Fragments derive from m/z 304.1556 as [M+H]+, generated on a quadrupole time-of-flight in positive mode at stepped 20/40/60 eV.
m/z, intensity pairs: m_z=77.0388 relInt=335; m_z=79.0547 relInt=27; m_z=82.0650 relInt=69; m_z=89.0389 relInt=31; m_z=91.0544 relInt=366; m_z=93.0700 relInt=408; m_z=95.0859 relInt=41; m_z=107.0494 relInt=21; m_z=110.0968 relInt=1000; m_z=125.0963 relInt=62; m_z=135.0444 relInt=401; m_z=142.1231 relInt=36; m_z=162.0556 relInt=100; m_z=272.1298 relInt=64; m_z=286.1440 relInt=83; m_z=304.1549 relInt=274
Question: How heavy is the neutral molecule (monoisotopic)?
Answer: 303.1471
Question: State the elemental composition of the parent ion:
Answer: C17H22NO4+
Question: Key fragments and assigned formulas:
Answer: 286.1440 C17H20NO3+, 162.0556 C9H8NO2+, 135.0444 C8H7O2+, 110.0968 C7H12N+, 93.0700 C7H9+, 91.0544 C7H7+, 82.0650 C5H8N+, 77.0388 C6H5+
Question: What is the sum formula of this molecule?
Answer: C17H21NO4
Question: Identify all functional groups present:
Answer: carboxylic acid, amide, methoxy, benzene ring
Question: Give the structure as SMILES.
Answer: COC1CC(NC(=O)Cc2cccc(C(=O)O)c2)C12CCC2
